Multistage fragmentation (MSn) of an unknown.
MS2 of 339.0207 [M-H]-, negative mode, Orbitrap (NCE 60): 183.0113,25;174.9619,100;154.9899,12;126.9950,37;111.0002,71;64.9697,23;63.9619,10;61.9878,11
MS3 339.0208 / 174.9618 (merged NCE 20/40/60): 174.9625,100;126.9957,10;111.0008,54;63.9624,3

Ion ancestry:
C14H12ClN2O4S-, minus C8H8N2O2 gives C6H4ClO2S-
FORMULA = C14H13ClN2O4S
SMILES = O=C(O)CN(Cc1ccccn1)S(=O)(=O)c1cccc(Cl)c1
